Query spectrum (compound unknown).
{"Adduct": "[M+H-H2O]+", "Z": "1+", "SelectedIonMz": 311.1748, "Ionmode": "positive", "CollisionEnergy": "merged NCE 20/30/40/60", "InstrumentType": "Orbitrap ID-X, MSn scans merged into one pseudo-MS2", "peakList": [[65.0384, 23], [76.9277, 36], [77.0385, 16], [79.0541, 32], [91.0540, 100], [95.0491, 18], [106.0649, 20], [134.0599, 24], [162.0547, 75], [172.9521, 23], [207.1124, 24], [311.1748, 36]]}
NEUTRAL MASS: 328.1787
PRECURSOR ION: C19H23N2O2+
FRAGMENTS: 207.1124 C11H15N2O2+; 162.0547 C9H8NO2+; 134.0599 C8H8NO+; 106.0649 C7H8N+; 95.0491 C6H7O+; 91.0540 C7H7+; 79.0541 C6H7+; 65.0384 C5H5+
DIAGNOSTIC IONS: 91.0540 = benzyl/tropylium; 77.0385 = phenyl
FORMULA: C19H24N2O3
RDBE: 9
CLASS: Benzenoids > Benzene and substituted derivatives > Benzoic acids and derivatives
GROUPS: amide; phenol; alcohol; secondary amine; benzene ring
NAME: labetalol
SMILES: CC(CCc1ccccc1)NCC(O)c1ccc(O)c(C(N)=O)c1
